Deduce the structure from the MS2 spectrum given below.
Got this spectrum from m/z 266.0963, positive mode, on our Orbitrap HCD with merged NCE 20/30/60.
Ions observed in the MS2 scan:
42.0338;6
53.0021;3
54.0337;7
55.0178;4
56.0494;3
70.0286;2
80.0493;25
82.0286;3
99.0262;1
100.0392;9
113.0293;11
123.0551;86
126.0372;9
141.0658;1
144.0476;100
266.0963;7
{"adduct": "[M]+", "precursor_ion": "C12H16N3O2S+", "fragments": "144.0476 C6H10NOS+, 123.0551 C6H7N2O+, 113.0293 C5H7NS+", "formula": "C12H16N3O2S+", "class": "Organoheterocyclic compounds > Diazines > Pyrimidines and pyrimidine derivatives", "groups": "alcohol; thiazole; pyrimidine", "smiles": "Cc1ncc(C[n+]2csc(CCO)c2C)c(=O)[nH]1", "name": "Oxythiamine"}
